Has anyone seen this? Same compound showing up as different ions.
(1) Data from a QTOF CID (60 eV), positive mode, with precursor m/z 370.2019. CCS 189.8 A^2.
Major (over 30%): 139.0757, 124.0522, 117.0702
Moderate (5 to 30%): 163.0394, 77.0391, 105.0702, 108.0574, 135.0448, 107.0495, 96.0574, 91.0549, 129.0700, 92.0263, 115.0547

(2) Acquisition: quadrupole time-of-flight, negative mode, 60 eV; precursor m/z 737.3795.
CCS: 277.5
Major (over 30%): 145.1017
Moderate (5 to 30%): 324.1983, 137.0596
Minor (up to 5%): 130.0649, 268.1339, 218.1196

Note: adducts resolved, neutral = 369.1946 from 370.2019 as [M+H]+; 369.1934 from 737.3795 as [2M-H]-.
What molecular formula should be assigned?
C22H27NO4
Which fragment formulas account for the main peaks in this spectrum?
from the [M+H]+ precursor, 163.0394 C9H7O3+; 139.0757 C8H11O2+; 124.0522 C7H8O2+; 117.0702 C9H9+; 77.0391 C6H5+
SMILES:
COc1cc(OC)cc(C(C(=O)O)N2CCc3ccccc3C(C)(C)C2)c1
Q: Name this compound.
2-(3,5-dimethoxyphenyl)-2-(1,1-dimethyl-2,3,4,5-tetrahydro-1H-3-benzazepin-3-yl)acetic acid
